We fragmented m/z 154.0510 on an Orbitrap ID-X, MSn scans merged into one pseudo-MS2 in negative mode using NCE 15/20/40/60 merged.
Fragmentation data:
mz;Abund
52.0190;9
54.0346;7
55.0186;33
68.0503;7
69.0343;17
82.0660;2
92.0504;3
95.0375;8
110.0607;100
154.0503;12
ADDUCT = [M-H]-
CANDIDATE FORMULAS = C7H9NO3 (+0.2 ppm), C5H11F2NS (+1.6 ppm)
FORMULA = C7H9NO3
FRAGMENTS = 110.0607 C6H8NO-, 95.0375 C5H5NO-, 68.0503 C4H6N-, 54.0346 C3H4N-, 52.0190 C3H2N-
SMILES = O=C(O)c1oc(CC)nc1C
